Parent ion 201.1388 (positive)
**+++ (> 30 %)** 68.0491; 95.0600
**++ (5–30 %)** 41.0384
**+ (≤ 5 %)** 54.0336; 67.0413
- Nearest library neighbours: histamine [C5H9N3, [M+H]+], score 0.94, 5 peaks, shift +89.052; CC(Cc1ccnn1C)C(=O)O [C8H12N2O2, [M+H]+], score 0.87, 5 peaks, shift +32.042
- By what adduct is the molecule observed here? [M+H]+
- Provide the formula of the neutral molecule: C13H16N2
- Write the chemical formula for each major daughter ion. 95.0600 C5H7N2+
- Loss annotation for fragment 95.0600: C8H10
- What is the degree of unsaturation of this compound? 7
- What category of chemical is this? Xylenes
- What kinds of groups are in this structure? benzene ring, imidazole
- Write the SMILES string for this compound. c1cc(C)c(C)c(C(C)c2cnc[nH]2)c1
- Instrument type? Orbitrap ID-X
- Collision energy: 60% (normalized)
